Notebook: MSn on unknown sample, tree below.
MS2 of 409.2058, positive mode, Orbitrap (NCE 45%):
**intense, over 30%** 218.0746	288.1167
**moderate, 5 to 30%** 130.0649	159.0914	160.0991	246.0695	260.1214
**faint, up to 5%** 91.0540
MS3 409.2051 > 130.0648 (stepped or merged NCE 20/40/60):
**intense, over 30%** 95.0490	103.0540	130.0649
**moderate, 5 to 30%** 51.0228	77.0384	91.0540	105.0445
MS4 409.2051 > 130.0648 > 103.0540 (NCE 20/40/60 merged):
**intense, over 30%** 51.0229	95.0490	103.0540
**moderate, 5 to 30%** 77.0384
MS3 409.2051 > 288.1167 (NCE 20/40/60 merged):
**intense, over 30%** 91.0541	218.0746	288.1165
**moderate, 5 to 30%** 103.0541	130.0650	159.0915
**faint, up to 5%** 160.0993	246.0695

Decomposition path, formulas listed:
C23H29N4OS+ -(C14H21N3OS)-> C9H8N+ -(CHN)-> C8H7+
C23H29N4OS+ -(C8H11N)-> C15H18N3OS+
ADDUCT: [M+H]+
FORMULA: C23H28N4OS
SMILES: Cc1cccc(C)c1NC(=O)CSc1nnc(CCc2ccccc2)n1CCC
